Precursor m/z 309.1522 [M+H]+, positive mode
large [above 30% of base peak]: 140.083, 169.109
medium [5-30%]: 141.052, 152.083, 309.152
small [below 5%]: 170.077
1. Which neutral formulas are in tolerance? C15H18F2N4O (+0.2 ppm), C15H26F2S2 (+1.7 ppm), C14H26Cl2N2O (+8.8 ppm); 31 CHNOPSFCl formulas within 10 ppm
2. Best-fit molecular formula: C15H18F2N4O
3. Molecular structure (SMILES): Fc1ccc(C(C)NCc2nnc3n2CCOCC3)c(F)c1
4. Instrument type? Bruker timsTOF Pro 2
5. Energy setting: 20 eV
6. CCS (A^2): 164.4
